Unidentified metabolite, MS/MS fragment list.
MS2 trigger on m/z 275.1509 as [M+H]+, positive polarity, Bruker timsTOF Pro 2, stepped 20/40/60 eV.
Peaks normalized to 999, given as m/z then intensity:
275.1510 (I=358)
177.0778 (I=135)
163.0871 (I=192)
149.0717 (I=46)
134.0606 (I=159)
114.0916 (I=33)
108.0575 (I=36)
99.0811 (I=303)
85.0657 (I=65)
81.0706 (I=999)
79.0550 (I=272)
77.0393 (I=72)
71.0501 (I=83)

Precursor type [M+H]+; M(neutral) = 275.1509 - 1.0073 = 274.1436 Da.
Neutral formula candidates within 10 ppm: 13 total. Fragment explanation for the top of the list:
C14H18N4O2 +2.4 ppm, 100%
C12H23N2O3P -3.7 ppm, 83%
C13H23ClN2O2 -4.3 ppm, 80%
C9H19ClN8 +5.5 ppm, 97%
C13H22O6 +7.2 ppm, 79%
The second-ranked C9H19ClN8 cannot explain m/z 71.0501, whereas C14H18N4O2 assigns it as C4H7O+.
Formula C14H18N4O2 matches the most product ion signal (+2.4 ppm, 8 rings plus double bonds).
The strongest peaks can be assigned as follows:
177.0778 C8H9N4O+, loss of C6H10O
99.0811 C6H11O+, loss of C8H8N4O
81.0706 C6H9+, loss of C8H10N4O2
79.0550 C6H7+, loss of C8H12N4O2
71.0501 C4H7O+, loss of C10H12N4O
Here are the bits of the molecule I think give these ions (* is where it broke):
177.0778 *n1nnc(-c2cccc(OC)c2)n1
99.0811 *CCC1CCCO1
79.0550 *c1cccc(*)c1
71.0501 *C1CCCO1
Solution: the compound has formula C14H18N4O2 and SMILES COc1cccc(-c2nnn(CCC3CCCO3)n2)c1.
